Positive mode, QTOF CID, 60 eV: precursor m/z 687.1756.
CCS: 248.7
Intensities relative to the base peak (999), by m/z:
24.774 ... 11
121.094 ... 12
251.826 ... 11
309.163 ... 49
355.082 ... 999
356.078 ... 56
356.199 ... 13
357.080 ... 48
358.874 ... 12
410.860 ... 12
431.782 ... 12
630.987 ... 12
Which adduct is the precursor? [2M+Na]+
What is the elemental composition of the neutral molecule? C17H17ClN2O3
MS2 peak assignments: 355.082 C17H17ClN2NaO3+
